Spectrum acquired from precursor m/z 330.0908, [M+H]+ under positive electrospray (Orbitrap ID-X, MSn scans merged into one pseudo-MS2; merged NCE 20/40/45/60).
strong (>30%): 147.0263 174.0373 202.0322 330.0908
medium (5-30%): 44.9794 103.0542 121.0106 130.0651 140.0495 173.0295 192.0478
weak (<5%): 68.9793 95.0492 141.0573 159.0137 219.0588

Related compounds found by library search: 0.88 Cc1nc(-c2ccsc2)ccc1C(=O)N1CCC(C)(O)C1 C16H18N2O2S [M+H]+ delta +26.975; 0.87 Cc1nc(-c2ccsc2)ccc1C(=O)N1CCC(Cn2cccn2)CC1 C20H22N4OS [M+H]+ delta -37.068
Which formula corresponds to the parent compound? C16H15N3O3S
Report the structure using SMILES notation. Cc1nc(-c2cccs2)ccc1C(=O)NC1CCC(=O)NC1=O
